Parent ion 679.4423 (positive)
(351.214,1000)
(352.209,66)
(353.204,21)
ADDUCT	[2M+Na]+
FORMULA	C19H28N4O
PRECURSOR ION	C38H56N8NaO2+
RDBE	8
INSTRUMENT	Bruker timsTOF Pro 2
COLLISION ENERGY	20 eV
